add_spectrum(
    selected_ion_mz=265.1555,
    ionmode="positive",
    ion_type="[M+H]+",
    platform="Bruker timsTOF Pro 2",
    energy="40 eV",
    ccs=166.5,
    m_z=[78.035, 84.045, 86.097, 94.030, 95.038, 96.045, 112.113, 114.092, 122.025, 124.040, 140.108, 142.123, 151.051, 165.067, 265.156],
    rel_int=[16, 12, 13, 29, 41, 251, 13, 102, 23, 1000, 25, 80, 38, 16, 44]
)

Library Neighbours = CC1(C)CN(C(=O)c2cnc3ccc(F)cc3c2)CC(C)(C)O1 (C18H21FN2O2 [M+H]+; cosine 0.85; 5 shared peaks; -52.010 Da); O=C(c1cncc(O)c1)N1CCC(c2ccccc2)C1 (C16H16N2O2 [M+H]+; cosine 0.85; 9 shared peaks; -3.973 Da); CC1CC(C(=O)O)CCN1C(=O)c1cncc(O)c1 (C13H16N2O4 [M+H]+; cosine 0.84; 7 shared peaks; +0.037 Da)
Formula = C14H20N2O3
Fragments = 142.123 C8H16NO+, 124.040 C6H6NO2+, 114.092 C6H12NO+, 96.045 C5H6NO+, 95.038 C5H5NO+
Smiles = O1CCCN(C(=O)c2cncc(O)c2)CC1C(C)C
